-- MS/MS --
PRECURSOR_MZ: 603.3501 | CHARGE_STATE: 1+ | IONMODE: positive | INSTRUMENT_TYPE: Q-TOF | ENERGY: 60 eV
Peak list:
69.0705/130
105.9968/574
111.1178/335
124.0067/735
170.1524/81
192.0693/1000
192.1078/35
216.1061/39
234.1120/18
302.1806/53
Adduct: [2M+H]+
Formula: C15H27NO3S
Rdbe: 3
Groups: amide; sulfone
Smiles: CC1CCC(NC(=O)CS(=O)(=O)C2CCCC2)C(C)C1
